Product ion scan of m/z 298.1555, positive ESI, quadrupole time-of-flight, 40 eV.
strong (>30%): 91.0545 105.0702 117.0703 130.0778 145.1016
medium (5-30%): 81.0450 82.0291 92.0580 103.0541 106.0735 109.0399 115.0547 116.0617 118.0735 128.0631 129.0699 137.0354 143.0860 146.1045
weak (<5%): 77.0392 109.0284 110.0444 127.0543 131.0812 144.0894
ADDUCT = [M+H]+
CANDIDATE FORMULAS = C10H19N9S (-0.6 ppm), C12H22F3N3S (-1.4 ppm), C17H19N3O2 (+1.7 ppm), C15H24NO3P (-3.9 ppm), C10H24FN5S2 (+8.4 ppm); 23 CHNOPSFCl formulas within 10 ppm
FORMULA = C17H19N3O2
PRECURSOR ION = C17H20N3O2+
DIAGNOSTIC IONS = 91.0545 = benzyl/tropylium
SMILES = CCC1c2ccccc2CCN1C(=O)c1ccc(OC)nn1
